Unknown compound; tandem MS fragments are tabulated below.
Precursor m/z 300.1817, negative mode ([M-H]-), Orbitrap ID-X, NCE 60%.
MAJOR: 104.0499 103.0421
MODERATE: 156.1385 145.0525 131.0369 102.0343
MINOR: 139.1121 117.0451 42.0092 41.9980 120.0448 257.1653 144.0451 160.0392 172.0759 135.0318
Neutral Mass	301.1903
Precursor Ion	C16H22N5O-
Fragments	156.1385 C9H18NO-; 139.1121 C9H15O-; 104.0499 C7H6N-; 103.0421 C7H5N-; 102.0343 C7H4N-
Diagnostic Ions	41.9980 = cyanate
Formula	C16H23N5O
Rdbe	8
Groups	amide, benzene ring
Name	3,5,5-trimethyl-N-[2-(1H-tetraazol-5-yl)phenyl]hexanamide
Smiles	CC(CC(=O)Nc1ccccc1-c1nn[nH]n1)CC(C)(C)C
